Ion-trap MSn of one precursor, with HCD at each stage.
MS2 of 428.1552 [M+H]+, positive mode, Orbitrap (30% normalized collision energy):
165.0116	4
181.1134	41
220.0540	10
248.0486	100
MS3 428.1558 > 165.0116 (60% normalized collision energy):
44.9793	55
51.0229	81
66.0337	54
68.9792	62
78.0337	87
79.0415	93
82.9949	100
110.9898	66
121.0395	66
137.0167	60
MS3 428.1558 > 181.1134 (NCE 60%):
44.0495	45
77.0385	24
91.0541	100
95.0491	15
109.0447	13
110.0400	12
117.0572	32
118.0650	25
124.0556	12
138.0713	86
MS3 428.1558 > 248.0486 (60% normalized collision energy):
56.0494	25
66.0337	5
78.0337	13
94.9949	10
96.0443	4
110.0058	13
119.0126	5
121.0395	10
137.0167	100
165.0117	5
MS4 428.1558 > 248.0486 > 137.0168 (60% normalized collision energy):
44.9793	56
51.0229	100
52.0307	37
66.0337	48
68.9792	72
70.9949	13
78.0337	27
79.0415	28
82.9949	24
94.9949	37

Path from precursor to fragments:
C21H23FN5O2S+ -(C14H18FN3O)-> C7H5N2OS+
C21H23FN5O2S+ -(C11H9N3O2S)-> C10H14FN2+
C21H23FN5O2S+ -(C10H13FN2)-> C11H10N3O2S+ -(C5H5NO2)-> C6H5N2S+
1. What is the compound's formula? C21H22FN5O2S
2. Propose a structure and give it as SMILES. CCc1nc2sc(C(c3ccco3)N3CCN(c4ccccc4F)CC3)c(O)n2n1
